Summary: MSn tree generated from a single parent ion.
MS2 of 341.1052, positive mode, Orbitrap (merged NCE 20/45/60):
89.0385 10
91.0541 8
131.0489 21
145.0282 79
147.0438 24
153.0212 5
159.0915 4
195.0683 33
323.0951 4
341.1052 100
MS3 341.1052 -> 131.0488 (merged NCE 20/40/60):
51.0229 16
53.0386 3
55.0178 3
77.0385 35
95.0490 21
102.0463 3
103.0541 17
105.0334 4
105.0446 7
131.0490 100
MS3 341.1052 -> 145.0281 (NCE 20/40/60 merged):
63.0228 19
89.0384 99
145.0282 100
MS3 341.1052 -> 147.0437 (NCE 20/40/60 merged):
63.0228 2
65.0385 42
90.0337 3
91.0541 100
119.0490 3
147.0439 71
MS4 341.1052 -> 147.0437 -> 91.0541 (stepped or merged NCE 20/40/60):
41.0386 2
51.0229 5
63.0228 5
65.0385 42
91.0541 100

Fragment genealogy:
C19H18ClN2O2+ -(C10H13ClN2)-> C9H5O2+
C19H18ClN2O2+ -(C10H11ClN2)-> C9H7O2+ -(C2O2)-> C7H7+
Question: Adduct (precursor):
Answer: [M+H]+
Question: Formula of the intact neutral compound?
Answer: C19H17ClN2O2
Question: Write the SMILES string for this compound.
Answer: Clc1cccc(NC(=O)c2cc3ccccc3o2)c1N1CCCC1
